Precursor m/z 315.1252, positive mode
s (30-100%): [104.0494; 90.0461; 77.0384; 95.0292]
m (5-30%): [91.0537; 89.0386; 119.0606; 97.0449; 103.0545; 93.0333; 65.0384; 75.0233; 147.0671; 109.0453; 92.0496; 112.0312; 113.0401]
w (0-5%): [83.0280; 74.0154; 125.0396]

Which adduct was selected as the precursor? [M+H]+. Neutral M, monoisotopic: 314.1179. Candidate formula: C16H15FN4O2. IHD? 11. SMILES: C(C(O)COc1ccccc1F)n1nnc(-c2ccccc2)n1. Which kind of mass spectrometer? Bruker timsTOF Pro 2. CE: 60 eV. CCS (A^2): 169.6.
